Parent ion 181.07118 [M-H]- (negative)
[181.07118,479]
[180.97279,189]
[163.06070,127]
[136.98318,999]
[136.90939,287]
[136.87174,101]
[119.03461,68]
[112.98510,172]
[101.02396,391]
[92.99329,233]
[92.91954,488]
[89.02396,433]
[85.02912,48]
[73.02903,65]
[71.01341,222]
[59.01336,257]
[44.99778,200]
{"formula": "C6H14O6", "instrument": "Orbitrap ID-X", "collision_energy": "NCE 20%"}
